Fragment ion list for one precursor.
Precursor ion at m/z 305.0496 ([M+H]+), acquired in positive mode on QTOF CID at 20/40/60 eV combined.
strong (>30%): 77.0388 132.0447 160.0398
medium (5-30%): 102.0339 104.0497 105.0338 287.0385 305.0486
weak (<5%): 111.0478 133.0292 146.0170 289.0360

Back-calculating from [M+H]+, 305.0496 - 1.0073 yields a neutral mass of 304.0423 Da.
69 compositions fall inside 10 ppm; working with C15H10ClFN2O2 (+2.8 ppm; RDBE 11).
Consistent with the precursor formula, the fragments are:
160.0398 C9H6NO2+, loss of C6H5ClFN
132.0447 C8H6NO+, loss of C7H5ClFNO
104.0497 C7H6N+, loss of C8H5ClFNO2
102.0339 C7H4N+, loss of C8H7ClFNO2
77.0388 C6H5+, loss of C9H6ClFN2O2; phenyl
The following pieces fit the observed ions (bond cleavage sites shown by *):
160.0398 *C(=O)Cc1noc2ccccc12
132.0447 *Cc1noc2ccccc12
Our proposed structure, O=C(Cc1noc2ccccc12)Nc1ccc(Cl)c(F)c1, matches the formula C15H10ClFN2O2.
